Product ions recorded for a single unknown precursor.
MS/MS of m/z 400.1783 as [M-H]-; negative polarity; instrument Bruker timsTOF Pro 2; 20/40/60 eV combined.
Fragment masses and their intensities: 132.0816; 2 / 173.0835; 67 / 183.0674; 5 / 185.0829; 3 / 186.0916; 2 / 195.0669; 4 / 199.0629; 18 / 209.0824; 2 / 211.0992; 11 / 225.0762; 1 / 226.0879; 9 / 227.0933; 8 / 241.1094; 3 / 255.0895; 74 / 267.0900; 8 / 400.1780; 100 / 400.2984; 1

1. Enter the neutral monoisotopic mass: 401.1852
2. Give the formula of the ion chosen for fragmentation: C23H22N5O2-
3. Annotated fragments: 267.0900 C14H11N4O2-, 255.0895 C13H11N4O2-, 227.0933 C12H11N4O-, 226.0879 C14H12NO2-, 211.0992 C12H11N4-, 199.0629 C10H7N4O-, 183.0674 C10H7N4-, 173.0835 C9H9N4-
4. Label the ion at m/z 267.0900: C14H11N4O2-
5. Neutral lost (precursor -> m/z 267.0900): C9H11N
6. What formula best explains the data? C23H23N5O2
7. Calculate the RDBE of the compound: 15
8. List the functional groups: amide; lactam; benzene ring; pyridine; pyrazole
9. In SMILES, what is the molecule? Cc1c(-c2ccncc2)n[nH]c1NC(=O)C1CC(=O)N(c2ccc3c(c2)CCC3)C1
